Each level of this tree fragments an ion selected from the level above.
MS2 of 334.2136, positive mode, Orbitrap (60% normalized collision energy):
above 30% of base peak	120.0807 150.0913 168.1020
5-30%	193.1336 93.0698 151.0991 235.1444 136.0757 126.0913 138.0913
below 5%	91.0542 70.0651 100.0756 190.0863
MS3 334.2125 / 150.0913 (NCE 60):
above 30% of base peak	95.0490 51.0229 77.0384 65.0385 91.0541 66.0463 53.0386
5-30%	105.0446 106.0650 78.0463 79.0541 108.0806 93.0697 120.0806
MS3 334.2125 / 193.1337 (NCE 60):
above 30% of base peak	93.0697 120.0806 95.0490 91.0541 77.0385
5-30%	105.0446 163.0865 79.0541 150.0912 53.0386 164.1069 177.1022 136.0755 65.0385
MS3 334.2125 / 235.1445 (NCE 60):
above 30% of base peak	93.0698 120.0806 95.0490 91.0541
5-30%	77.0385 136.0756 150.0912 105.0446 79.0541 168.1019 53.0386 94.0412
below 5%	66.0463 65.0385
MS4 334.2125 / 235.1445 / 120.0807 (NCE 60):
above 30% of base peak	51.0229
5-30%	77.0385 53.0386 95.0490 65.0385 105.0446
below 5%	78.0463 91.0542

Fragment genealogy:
C18H28N3O3+, minus C9H16N2O2 gives C9H12NO+
C18H28N3O3+, minus C7H11NO2 gives C11H17N2O+
C18H28N3O3+, minus C5H9NO gives C13H19N2O2+, minus C5H9NO2 gives C8H10N+
adduct	[M+H]+
formula	C18H27N3O3
smiles	COc1c(C)cnc(CN2CCOC(C(=O)N3CCCC3)C2)c1C
